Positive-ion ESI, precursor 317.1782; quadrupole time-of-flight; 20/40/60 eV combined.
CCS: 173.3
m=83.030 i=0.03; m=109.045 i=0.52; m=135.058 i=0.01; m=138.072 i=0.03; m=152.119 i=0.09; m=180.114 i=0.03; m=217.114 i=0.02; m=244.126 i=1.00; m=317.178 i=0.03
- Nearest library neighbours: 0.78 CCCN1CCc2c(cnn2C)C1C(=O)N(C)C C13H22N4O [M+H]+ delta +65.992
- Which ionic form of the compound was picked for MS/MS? [M+H]+
- Based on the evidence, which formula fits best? C17H21FN4O
- Major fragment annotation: 244.126 C14H15FN3+, 109.045 C7H6F+
- Diagnostic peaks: 109.045 = fluorobenzyl
- What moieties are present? amide; tertiary amine; benzene ring; pyrazole; aryl fluoride
- Translate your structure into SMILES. c1ccc(F)cc1CN1CCc2c(cnn2C)C1C(=O)N(C)C
